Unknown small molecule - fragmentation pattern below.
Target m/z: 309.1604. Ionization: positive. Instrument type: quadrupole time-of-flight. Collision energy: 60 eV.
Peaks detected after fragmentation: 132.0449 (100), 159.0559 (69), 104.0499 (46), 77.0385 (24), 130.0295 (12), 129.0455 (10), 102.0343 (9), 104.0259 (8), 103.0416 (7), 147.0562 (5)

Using [M+H]+, the arithmetic 309.1604 - 1.0073 gives 308.1531 Da for M.
26 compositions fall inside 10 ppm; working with C19H20N2O2 (+2.1 ppm; RDBE 11).
Working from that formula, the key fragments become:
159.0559 C9H7N2O+, loss of C10H14O
147.0562 C8H7N2O+, loss of C11H14O
130.0295 C8H4NO+, loss of C11H17NO
129.0455 C8H5N2+, loss of C11H16O2
104.0259 C7H4O+, loss of C12H17N2O
77.0385 C6H5+, loss of C13H16N2O2; phenyl
Product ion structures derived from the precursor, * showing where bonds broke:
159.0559 *Cn1ncc2ccccc2c1=O
147.0562 *n1ncc2ccccc2c1=O
Answer: 2-[3-(2,5-dimethylphenoxy)propyl]-1,2-dihydrophthalazin-1-one; C19H20N2O2; Cc1ccc(C)c(OCCCn2ncc3ccccc3c2=O)c1
